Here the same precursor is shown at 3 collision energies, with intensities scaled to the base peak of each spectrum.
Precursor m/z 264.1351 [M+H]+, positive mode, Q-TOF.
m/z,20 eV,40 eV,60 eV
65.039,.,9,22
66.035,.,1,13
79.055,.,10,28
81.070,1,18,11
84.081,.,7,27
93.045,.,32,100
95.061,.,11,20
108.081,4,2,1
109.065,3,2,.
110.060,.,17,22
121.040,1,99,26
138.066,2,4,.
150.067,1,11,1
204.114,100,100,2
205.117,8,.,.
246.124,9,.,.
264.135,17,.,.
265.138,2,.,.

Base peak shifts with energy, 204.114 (C11H14N3O+) first, then 93.045 (C5H5N2+) at the top of the ramp.
FORMULA	C13H17N3O3
SMILES	Cc1ccc(C(=O)N2CCCCC2CC(=O)O)nn1
NAME	2-[1-(6-methylpyridazine-3-carbonyl)piperidin-2-yl]acetic acid
